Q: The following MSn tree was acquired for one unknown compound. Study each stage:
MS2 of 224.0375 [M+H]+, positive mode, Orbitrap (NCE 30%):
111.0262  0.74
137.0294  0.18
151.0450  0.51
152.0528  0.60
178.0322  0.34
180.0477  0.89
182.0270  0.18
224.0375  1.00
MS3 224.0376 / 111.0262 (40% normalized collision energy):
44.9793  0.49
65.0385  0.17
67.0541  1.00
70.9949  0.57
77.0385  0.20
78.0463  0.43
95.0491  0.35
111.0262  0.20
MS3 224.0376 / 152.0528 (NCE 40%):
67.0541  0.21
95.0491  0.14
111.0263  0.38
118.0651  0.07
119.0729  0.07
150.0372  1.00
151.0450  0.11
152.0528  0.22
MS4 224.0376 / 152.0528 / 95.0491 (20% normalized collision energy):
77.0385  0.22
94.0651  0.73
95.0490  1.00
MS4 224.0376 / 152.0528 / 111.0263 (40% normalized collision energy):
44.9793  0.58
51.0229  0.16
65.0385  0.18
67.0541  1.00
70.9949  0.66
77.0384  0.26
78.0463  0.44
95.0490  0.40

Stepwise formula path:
C10H10NO3S+, minus C2O3 gives C8H10NS+, minus C2H3N gives C6H7S+
Formula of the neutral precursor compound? C10H9NO3S. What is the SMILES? Cc1nc(-c2cc(C(=O)O)oc2C)cs1.
